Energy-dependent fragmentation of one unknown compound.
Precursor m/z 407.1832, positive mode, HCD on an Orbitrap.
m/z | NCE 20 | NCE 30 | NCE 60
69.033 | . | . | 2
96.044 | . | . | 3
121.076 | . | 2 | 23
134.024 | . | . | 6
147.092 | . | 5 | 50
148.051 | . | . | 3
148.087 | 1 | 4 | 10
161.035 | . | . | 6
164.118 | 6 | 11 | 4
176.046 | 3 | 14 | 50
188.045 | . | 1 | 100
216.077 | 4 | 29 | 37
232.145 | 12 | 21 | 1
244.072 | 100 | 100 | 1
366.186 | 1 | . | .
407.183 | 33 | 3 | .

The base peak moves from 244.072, C12H10N3O3+, at the lowest energy to 188.045, C9H6N3O2+, at the highest.
adduct	[M+H]+
fragments	244.072 C12H10N3O3+, 232.145 C13H18N3O+, 216.077 C11H10N3O2+, 188.045 C9H6N3O2+, 176.046 C8H6N3O2+, 164.118 C9H14N3+, 148.087 C8H10N3+, 147.092 C9H11N2+
formula	C21H22N6O3
class	Organoheterocyclic compounds > Diazinanes > Piperazines
name	7-{4-OXO-4-[4-(2-PYRIDYL)PIPERAZINO]BUTYL}FURO[2',3':4,5]PYRROLO[1,2-D][1,2,4]TRIAZIN-8(7H)-ONE
smiles	O=C(CCCn1ncn2c(cc3occc32)c1=O)N1CCN(c2ccccn2)CC1
